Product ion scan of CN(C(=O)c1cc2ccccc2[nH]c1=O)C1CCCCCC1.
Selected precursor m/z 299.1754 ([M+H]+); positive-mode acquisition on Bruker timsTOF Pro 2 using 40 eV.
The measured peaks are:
116.0500:10[C8H6N+] 128.0502:4[C9H6N+] 130.0654:3[C9H8N+] 144.0448:3[C9H6NO+] 158.0608:13 172.0402:100[C10H6NO2+] 185.0718:25[C11H9N2O+]
